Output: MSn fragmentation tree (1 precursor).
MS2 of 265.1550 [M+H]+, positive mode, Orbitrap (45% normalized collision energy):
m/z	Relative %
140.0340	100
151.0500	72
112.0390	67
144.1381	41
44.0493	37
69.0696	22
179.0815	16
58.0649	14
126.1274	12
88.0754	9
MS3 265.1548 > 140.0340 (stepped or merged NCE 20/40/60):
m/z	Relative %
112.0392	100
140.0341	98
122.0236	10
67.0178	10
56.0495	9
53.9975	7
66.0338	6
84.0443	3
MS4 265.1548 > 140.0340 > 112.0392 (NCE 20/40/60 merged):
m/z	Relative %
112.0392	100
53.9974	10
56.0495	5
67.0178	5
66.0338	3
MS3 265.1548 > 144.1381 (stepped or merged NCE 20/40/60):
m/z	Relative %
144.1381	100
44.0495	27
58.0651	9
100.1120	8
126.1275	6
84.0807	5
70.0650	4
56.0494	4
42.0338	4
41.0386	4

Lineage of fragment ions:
C14H21N2O3+ -(C6H3NO2)-> C8H18NO+
Which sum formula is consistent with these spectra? C14H20N2O3. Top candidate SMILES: c1(C(=O)N2CCCOC(C(C)C)C2)ncccc1O.
